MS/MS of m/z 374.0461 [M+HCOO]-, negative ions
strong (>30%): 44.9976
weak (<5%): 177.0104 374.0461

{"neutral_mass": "329.0489", "formula": "C14H16ClNO4S", "groups": "alcohol, sulfonamide, benzene ring, aryl chloride", "smiles": "O=S(=O)(c1ccc(Cl)c2ccccc12)N(CCO)CCO", "name": "4-chloro-N,N-bis(2-hydroxyethyl)-1-naphthalenesulfonamide", "instrument": "Orbitrap ID-X", "collision_energy": "NCE 15"}
